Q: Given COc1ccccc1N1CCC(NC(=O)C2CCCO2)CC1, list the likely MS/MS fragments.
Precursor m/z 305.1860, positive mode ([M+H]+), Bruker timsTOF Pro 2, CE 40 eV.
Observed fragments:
120.045:8[C7H6NO+] 121.052:19[C7H7NO+] 134.060:13[C8H8NO+] 135.068:7[C8H9NO+] 136.076:70[C8H10NO+] 148.076:8[C9H10NO+] 162.092:42[C10H12NO+] 174.092:18[C11H12NO+] 175.099:11[C11H13NO+] 182.118:8[C10H16NO2+] 190.123:100[C12H16NO+]
